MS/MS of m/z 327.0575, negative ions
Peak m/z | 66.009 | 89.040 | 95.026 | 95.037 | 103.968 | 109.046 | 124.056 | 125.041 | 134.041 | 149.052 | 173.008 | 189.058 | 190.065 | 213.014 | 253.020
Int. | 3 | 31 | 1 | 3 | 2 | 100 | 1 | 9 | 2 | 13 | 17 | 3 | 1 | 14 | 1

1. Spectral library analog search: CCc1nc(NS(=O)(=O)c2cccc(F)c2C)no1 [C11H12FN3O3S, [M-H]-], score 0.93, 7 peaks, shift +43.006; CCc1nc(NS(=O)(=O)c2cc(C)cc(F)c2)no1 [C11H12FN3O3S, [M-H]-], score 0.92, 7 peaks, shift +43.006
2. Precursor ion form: [M-H]-
3. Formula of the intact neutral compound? C12H13FN4O4S
4. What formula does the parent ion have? C12H12FN4O4S-
5. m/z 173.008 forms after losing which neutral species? C5H6N4O2
6. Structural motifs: ester; methoxy; sulfonamide; benzene ring; aryl fluoride
7. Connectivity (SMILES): n1cn(CC(=O)OC)nc1NS(=O)(=O)c1cc(C)cc(F)c1
8. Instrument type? Bruker timsTOF Pro 2
9. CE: 60 eV
10. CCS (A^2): 171.8
